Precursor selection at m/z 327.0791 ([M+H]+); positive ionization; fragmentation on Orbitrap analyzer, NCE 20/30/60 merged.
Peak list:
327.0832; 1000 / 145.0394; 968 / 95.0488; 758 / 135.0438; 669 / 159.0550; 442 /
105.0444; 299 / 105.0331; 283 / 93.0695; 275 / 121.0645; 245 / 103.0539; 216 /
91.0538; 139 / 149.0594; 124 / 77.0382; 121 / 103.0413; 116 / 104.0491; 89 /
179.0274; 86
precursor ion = C17H15N2O3S+
formula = C17H14N2O3S
groups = ketone, phenol, thioether, benzene ring
smiles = Cc1ccc(O)c(C(=O)CSc2nnc(-c3ccccc3)o2)c1
